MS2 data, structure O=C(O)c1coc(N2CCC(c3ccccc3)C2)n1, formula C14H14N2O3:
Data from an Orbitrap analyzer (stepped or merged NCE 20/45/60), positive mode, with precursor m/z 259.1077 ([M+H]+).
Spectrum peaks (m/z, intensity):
mass/charge: 67.029 91.054 103.054 115.054 116.062 117.070 129.070 130.065 131.085 141.029 156.081 157.076 158.096 185.107 213.102 259.108
intensity: 15 47 3 3 6 6 10 8 57 13 5 4 3 20 4 100
ion: [C3H3N2+] [C7H7+] [C8H7+] [C9H7+] [C9H8+] [C9H9+] [C10H9+] [C9H8N+] [C10H11+] [C5H5N2O3+] - [C10H9N2+] - [C12H13N2+] [C13H13N2O+] [C14H15N2O3+]
